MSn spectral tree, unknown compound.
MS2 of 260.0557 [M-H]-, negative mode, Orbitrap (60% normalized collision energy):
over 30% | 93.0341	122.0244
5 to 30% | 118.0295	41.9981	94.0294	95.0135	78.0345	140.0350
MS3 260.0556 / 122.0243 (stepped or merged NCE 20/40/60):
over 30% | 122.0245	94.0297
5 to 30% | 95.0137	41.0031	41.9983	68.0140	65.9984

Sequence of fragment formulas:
C13H10NO5-, minus C7H6O3 gives C6H4NO2-
FORMULA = C13H11NO5
SMILES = O=C(NC1=CC(=O)C2OC2C1O)c1ccccc1O
NAME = (+)-DHMEQ
